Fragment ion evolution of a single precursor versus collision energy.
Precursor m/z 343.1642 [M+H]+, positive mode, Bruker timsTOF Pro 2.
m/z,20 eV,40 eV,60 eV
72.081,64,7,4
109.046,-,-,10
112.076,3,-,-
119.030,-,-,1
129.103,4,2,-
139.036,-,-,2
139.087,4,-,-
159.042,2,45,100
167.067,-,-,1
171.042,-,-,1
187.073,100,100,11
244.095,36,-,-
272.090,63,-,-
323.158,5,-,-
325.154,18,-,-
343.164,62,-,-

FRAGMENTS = 325.154 C17H20F3N2O+; 272.090 C13H13F3NO2+; 244.095 C12H13F3NO+; 187.073 C10H10F3+; 72.081 C4H10N+
FORMULA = C17H21F3N2O2
SMILES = C(NC(=O)C(C)(C)c1cccc(C(F)(F)F)c1)C(=O)N1CCCC1
